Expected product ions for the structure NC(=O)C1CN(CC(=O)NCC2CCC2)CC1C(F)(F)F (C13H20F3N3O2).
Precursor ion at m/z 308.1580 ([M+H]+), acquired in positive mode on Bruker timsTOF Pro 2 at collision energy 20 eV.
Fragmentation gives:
# m/z (Th);Relative
178.0477;0.06
195.0746;1.00
206.0429;0.08
291.1315;0.04
308.1587;0.85
Ion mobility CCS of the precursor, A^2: 171.6
